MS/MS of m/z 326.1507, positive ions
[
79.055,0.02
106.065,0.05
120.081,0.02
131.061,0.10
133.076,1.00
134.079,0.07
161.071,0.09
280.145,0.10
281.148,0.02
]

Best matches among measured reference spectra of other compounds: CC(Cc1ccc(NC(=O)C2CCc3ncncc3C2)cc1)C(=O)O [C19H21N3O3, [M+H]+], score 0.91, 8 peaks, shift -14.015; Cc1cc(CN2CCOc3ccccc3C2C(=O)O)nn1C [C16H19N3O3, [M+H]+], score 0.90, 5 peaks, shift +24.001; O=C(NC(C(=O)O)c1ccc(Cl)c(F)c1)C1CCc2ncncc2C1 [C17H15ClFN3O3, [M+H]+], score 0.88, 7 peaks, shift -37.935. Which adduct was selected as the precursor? [M+H]+. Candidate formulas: C18H19N3O3 (+2.4 ppm), C18H22ClF2N (+7.8 ppm), C16H18F3N3O (+9.9 ppm); 39 CHNOPSFCl formulas within 10 ppm. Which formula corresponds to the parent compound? C18H19N3O3. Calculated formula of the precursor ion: C18H20N3O3+. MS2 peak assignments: 280.145 C17H18N3O+, 161.071 C9H9N2O+, 133.076 C8H9N2+, 131.061 C8H7N2+, 106.065 C7H8N+. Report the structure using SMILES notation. CC(C(=O)O)c1cccc(NC(=O)C2CCc3ncncc3C2)c1. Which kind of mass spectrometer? Bruker timsTOF Pro 2. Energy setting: 40 eV. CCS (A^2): 171.0.
